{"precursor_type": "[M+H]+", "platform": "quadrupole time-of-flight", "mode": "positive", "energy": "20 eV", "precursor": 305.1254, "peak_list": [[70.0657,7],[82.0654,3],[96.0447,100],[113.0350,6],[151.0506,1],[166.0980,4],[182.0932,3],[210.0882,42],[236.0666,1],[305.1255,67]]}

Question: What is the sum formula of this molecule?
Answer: C14H16N4O4
Question: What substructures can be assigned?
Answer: amide, pyridine, pyrrolidine
Question: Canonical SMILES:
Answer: Cc1nn(CC(=O)N2CCC(Oc3ccncc3)C2)c(=O)o1
Question: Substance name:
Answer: 5-methyl-3-{2-oxo-2-[(3R)-3-(pyridin-4-yloxy)pyrrolidin-1-yl]ethyl}-2,3-dihydro-1,3,4-oxadiazol-2-one
